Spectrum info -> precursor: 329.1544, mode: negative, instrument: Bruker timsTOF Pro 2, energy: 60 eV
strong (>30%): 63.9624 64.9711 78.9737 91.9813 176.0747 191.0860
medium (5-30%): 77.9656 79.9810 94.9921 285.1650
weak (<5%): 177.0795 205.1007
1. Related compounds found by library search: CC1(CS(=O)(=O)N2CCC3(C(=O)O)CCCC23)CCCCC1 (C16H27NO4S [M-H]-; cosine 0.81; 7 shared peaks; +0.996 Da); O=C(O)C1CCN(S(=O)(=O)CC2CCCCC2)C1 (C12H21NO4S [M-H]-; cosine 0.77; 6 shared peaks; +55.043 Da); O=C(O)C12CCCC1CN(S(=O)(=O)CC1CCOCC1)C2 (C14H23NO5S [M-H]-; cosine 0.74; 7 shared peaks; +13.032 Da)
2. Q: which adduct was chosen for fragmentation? [M-H]-
3. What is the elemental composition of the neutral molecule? C15H26N2O4S
4. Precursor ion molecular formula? C15H25N2O4S-
5. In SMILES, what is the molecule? CCC1CCN(S(=O)(=O)N2CC(C(=O)O)C(C3CC3)C2)CC1
